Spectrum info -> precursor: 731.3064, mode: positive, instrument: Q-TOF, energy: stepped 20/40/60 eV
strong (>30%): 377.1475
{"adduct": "[2M+Na]+", "neutral_mass": "354.1580", "formula": "C20H22N2O4"}
